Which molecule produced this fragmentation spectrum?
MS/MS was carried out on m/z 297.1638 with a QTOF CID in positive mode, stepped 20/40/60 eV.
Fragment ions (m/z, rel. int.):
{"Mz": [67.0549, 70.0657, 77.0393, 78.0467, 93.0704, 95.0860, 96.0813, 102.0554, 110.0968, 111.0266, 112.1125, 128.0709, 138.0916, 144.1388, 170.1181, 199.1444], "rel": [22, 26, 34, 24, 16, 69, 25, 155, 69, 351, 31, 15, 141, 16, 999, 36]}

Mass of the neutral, [M+H]+ basis: 297.1638 - 1.0073 = 296.1565 Da
Candidates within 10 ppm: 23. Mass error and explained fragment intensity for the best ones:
C12H25FN2O3S -1.6 ppm, 71%
C15H24N2O2S +2.3 ppm, 97%
C12H22F2N2O4 +5.9 ppm, 71%
C15H21FN2O3 +9.8 ppm, 80%
m/z 111.0266 cannot arise from C15H21FN2O3, but from C15H24N2O2S it is readily C6H7S+.
Formula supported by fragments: C15H24N2O2S, +2.3 ppm, RDBE 5.
Assigned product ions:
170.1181 C9H16NO2+, loss of C6H9NS
138.0916 C8H12NO+, loss of C7H13NOS
111.0266 C6H7S+, loss of C9H18N2O2
110.0968 C7H12N+, loss of C8H13NO2S
95.0860 C7H11+, loss of C8H14N2O2S
The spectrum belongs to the C15H24N2O2S compound COCC1CCCN(C(=O)NCc2ccc(C)s2)CC1.
